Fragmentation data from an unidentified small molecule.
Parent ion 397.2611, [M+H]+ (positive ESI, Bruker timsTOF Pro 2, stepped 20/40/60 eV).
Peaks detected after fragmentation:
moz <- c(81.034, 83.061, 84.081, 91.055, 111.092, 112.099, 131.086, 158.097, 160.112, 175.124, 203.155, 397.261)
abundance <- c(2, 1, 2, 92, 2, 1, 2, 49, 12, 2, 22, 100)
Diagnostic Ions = 91.055 = benzyl/tropylium
Formula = C23H32N4O2
Rdbe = 10
Smiles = CN(CC(=O)N1CCN(Cc2ccco2)CC1)C1CCN(Cc2ccccc2)C1
